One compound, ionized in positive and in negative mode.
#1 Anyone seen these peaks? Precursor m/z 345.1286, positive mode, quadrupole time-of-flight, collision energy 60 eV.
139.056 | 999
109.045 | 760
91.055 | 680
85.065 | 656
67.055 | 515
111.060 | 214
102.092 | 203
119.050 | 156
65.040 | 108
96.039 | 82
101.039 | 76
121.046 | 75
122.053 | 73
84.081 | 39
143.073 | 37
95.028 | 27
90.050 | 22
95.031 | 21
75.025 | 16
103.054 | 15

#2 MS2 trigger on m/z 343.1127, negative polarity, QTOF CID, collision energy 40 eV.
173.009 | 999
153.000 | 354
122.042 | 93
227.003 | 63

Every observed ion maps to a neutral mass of 344.1213 from 345.1286 as [M+H]+; 344.1200 from 343.1127 as [M-H]-.
Proposed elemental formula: C15H21FN2O4S. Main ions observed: from the [M+H]+ precursor, 109.045 C7H6F+, 102.092 C5H12NO+, 91.055 C7H7+, 85.065 C5H9O+, 67.055 C5H7+. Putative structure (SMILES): CC(NC(=O)NC1CCOCC1)c1ccc(S(C)(=O)=O)c(F)c1.
